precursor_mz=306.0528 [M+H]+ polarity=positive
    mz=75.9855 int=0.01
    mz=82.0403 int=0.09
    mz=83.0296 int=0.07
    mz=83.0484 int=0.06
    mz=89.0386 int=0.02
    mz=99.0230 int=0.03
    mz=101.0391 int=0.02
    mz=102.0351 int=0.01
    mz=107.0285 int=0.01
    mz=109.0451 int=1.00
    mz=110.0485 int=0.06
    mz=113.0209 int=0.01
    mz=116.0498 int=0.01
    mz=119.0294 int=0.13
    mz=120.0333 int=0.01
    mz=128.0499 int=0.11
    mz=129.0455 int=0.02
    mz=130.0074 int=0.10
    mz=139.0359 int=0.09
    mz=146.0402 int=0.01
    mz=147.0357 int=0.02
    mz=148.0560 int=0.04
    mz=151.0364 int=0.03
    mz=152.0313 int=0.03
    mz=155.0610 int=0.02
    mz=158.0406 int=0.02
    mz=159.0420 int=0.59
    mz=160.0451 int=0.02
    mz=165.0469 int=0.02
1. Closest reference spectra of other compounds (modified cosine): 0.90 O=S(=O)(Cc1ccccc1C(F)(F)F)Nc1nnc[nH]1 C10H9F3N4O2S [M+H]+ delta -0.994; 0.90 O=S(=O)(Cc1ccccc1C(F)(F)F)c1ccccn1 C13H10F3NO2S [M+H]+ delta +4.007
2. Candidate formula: C11H10F3N3O2S
3. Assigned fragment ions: 159.0420 C8H6F3+; 130.0074 C3H4N3OS+; 119.0294 C8H4F+; 109.0451 C7H6F+; 82.0403 C3H4N3+
4. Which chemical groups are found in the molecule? sulfonamide, benzene ring, pyrazole, trifluoromethyl
5. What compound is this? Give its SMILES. O=S(=O)(Cc1ccccc1C(F)(F)F)Nc1cn[nH]c1
6. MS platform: Bruker timsTOF Pro 2
7. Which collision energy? 60 eV
8. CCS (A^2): 163.4
